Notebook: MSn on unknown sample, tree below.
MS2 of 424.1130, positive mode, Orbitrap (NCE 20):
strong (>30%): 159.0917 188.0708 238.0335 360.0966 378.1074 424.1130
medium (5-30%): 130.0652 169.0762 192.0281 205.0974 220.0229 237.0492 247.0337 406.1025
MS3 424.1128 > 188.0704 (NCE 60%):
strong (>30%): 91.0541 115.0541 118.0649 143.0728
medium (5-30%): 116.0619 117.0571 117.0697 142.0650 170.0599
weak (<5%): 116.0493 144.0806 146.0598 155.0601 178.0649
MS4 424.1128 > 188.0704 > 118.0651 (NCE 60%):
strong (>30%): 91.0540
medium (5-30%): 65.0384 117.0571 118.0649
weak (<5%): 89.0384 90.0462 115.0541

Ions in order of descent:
C22H19FN3O3S+ -(C11H9FN2OS)-> C11H10NO2+ -(C3H2O2)-> C8H8N+
1. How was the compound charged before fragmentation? [M+H]+
2. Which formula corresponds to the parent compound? C22H18FN3O3S
3. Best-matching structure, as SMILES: O=C(Cc1csc(-c2ccc(F)cc2)n1)NC(Cc1c[nH]c2ccccc12)C(=O)O
